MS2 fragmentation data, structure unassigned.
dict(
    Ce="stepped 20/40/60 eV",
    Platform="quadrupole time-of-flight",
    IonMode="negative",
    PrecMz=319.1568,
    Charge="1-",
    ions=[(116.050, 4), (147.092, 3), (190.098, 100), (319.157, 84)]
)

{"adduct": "[M-H]-", "neutral_mass": "320.1637", "precursor_ion": "C19H19N4O-", "fragments": "190.098 C10H12N3O-; 147.092 C9H11N2-; 116.050 C8H6N-", "formula": "C19H20N4O", "rdbe": "12", "groups": "amide, benzene ring, pyridine, indole", "smiles": "O=C(NCc1cc2ccccc2[nH]1)c1ccc(NCC2CC2)nc1"}
